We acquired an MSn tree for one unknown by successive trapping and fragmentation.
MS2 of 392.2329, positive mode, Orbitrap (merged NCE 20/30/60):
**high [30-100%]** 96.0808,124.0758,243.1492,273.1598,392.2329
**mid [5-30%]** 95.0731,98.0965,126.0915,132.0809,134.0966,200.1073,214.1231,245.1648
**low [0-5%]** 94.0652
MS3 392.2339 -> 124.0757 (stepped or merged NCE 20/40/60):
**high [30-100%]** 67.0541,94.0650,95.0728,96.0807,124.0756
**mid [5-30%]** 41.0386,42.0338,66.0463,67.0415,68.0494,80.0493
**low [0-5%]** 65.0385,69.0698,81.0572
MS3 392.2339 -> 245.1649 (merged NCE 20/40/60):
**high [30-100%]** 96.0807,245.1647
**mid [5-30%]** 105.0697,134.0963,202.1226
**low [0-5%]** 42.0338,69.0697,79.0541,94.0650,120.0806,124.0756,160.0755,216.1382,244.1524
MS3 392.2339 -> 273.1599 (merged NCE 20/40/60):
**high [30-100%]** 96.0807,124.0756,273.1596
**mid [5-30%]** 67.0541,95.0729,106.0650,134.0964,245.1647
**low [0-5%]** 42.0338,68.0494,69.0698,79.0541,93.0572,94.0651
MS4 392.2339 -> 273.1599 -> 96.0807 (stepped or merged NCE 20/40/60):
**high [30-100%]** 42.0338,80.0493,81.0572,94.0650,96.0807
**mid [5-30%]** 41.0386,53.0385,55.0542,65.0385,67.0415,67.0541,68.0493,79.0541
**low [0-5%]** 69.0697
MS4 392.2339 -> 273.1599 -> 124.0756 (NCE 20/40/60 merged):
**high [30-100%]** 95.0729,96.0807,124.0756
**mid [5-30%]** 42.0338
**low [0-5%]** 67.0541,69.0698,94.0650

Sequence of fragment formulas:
C24H30N3O2+ -(C17H20N2O)-> C7H10NO+
C24H30N3O2+ -(C9H9NO)-> C15H21N2O+
C24H30N3O2+ -(C8H9N)-> C16H21N2O2+ -(C10H11NO2)-> C6H10N+
C24H30N3O2+ -(C8H9N)-> C16H21N2O2+ -(C9H11NO)-> C7H10NO+
ADDUCT	[M+H]+
FORMULA	C24H29N3O2
SMILES	Cc1cc(C)cc(NC(=O)CN2CCC(C(=O)N3CCc4ccccc43)CC2)c1
